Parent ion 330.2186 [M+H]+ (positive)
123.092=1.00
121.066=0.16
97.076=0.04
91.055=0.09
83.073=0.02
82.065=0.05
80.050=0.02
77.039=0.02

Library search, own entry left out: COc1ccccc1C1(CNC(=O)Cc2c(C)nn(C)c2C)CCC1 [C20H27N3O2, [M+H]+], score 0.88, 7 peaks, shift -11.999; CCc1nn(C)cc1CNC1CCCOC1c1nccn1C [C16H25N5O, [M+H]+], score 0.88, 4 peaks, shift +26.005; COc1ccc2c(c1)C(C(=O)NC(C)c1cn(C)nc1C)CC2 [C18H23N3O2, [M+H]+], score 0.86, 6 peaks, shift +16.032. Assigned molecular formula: C19H27N3O2. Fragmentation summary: 123.092 C7H11N2+; 121.066 C8H9O+; 97.076 C5H9N2+; 91.055 C7H7+; 82.065 C5H8N+. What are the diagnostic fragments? 91.055 = benzyl/tropylium, 77.039 = phenyl. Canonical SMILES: COc1cccc(CC(C)(C)NC(=O)C(C)c2c(C)n[nH]c2C)c1. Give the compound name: 2-(3,5-dimethyl-1H-pyrazol-4-yl)-N-[1-(3-methoxyphenyl)-2-methylpropan-2-yl]propanamide. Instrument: Bruker timsTOF Pro 2. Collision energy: 60 eV. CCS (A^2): 175.7.
